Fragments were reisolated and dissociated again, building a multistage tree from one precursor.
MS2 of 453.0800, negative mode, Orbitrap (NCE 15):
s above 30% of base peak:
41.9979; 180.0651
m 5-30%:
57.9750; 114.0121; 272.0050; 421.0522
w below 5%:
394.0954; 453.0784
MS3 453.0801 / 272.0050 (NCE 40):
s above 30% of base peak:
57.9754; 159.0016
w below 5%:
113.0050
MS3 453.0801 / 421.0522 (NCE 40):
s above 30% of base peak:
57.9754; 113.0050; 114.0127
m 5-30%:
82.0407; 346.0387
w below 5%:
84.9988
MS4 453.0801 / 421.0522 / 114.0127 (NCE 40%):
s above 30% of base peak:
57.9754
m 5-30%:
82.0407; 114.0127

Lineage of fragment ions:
C20H17N6O3S2-, minus CH4O gives C19H13N6O2S2-
Q: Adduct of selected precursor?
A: [M-H]-
Q: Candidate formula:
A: C20H18N6O3S2
Q: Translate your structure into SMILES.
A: COc1cccc(OC)c1C(=O)NC(=S)Nc1cccc(-c2nn3c(C)nnc3s2)c1
